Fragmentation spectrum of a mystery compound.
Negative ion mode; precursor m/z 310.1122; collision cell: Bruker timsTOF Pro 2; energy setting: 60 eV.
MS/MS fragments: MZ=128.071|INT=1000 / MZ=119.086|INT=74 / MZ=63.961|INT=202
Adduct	[M-H]-
Neutral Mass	311.1191
Precursor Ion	C15H20NO4S-
Fragments	128.071 C6H10NO2-; 119.086 C9H11-; 63.961 O2S-
Formula	C15H21NO4S
Smiles	C(C(=O)O)N(CC1CC1)S(=O)(=O)Cc1c(C)cccc1C
